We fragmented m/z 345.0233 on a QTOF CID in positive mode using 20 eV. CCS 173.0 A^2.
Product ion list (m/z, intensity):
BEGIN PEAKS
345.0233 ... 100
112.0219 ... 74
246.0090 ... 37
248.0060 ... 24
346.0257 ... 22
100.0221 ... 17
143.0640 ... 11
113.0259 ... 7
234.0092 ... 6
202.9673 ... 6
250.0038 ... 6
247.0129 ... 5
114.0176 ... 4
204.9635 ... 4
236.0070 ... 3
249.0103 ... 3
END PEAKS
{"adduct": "[M+H]+", "formula": "C14H14Cl2N2O2S", "smiles": "Cc1ncsc1CN(C)C(C(=O)O)c1cccc(Cl)c1Cl"}
